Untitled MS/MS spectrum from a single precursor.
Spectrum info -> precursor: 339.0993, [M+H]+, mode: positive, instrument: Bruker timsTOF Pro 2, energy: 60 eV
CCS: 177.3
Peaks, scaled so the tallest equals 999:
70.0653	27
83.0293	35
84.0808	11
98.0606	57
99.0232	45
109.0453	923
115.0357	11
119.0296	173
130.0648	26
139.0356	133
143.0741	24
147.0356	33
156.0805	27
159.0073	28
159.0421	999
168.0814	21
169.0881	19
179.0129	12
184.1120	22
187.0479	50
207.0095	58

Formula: C13H17F3N2O3S
Smiles: Cc1ccc(S(=O)(=O)NCC(=O)NC(C)C)cc1C(F)(F)F
